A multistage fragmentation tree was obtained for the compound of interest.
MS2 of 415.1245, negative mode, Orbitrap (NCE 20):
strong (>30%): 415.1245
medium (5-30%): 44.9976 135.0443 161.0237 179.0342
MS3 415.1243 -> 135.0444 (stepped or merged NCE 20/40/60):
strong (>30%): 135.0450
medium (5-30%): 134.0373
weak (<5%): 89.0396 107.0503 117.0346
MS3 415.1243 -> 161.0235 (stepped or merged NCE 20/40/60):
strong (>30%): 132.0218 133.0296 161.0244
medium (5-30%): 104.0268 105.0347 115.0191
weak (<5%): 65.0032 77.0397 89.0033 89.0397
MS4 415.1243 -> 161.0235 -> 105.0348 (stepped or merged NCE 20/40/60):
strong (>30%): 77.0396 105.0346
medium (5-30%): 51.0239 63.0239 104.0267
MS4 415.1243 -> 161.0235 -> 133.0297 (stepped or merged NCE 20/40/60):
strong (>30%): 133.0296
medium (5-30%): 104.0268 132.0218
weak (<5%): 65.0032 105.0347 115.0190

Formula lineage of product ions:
C18H23O11- -(C10H16O9)-> C8H7O2-
C18H23O11- -(C9H18O8)-> C9H5O3- -(C2O2)-> C7H5O-
C18H23O11- -(C9H18O8)-> C9H5O3- -(CO)-> C8H5O2-
By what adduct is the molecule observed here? [M-H]-
Give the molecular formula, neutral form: C18H24O11
Write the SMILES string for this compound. O=C(C=Cc1ccc(O)c(O)c1)OCC(O)COC1OC(CO)C(O)C(O)C1O
Name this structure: Regaloside C
